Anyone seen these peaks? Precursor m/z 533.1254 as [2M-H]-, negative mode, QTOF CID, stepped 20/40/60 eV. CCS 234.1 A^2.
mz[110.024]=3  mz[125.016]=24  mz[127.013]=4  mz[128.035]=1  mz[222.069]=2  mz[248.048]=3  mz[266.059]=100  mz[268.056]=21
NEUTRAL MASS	267.0662
FORMULA	C13H14ClNO3
SMILES	Clc1ccccc1CCNC(=O)C1CC1C(=O)O
